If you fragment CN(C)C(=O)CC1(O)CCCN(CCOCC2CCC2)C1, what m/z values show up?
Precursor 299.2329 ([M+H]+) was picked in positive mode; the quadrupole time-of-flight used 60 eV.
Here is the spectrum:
72.044 35
77.039 14
79.054 22
80.050 17
81.057 18
94.065 23
96.081 100
109.089 24
110.096 51
122.097 43
124.112 23
126.092 15
138.091 35
140.108 22
180.139 70
208.170 40
CCS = 173.9
